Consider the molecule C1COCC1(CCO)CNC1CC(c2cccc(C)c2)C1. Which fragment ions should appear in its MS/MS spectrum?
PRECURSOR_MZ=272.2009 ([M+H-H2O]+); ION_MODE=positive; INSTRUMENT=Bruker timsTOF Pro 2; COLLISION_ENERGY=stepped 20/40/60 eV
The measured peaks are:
77.0385 52 C6H5+
79.0541 58 C6H7+
91.0540 142 C7H7+
103.0543 66 C8H7+
105.0699 454 C8H9+
115.0546 202 C9H7+
117.0699 211 C9H9+
128.0632 117 C10H8+
129.0701 190 C10H9+
130.0773 372 C10H10+
143.0862 96 C11H11+
145.1017 706 C11H13+
272.2015 999 C18H26NO+
Collision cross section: 163.2
